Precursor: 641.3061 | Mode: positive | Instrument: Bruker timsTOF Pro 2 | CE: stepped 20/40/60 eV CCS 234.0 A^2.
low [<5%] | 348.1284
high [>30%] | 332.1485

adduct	[2M+Na]+
formula	C17H19N5O
